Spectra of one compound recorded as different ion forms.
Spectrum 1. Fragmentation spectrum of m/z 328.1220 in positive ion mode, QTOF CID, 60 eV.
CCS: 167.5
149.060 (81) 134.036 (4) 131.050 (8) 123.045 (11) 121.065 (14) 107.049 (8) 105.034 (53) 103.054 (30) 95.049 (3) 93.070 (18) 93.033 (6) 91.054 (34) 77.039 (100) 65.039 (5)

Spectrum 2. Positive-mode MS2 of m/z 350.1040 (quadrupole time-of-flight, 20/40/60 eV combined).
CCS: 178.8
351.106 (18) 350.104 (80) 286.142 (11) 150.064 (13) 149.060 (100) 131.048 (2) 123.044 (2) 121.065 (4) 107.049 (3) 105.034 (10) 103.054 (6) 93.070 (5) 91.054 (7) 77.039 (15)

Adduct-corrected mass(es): 327.1147 from 328.1220 as [M+H]+, 327.1148 from 350.1040 as [M+Na]+.
FORMULA: C15H21NO5S
FRAGMENTS: from the [M+H]+ precursor, 149.060 C9H9O2+, 105.034 C7H5O+, 103.054 C8H7+, 91.054 C7H7+, 77.039 C6H5+
SMILES: CCN(CC)C(=O)CS(=O)(=O)Cc1cccc2c1OCCO2
